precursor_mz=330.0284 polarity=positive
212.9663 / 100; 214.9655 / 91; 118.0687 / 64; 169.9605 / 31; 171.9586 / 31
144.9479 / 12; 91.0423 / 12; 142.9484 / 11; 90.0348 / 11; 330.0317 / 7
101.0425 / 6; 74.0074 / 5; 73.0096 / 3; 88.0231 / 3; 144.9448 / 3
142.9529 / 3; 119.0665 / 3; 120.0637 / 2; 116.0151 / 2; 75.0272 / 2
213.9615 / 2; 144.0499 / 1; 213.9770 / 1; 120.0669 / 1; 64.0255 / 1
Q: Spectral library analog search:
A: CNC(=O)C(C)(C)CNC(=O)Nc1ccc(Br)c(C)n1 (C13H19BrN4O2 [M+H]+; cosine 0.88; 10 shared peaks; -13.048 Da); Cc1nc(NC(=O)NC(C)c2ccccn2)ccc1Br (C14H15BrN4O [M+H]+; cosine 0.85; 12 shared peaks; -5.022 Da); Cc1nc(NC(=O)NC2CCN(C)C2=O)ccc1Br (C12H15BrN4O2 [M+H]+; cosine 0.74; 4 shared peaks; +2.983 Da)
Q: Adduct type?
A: [M+H]+
Q: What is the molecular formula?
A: C12H16BrN3OS
Q: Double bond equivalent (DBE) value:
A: 6
Q: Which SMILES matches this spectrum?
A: Cc1nc(NC(=O)N2CCCSCC2)ccc1Br
Q: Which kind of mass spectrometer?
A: Bruker timsTOF Pro 2
Q: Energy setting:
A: stepped 20/40/60 eV
Q: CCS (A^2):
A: 166.0
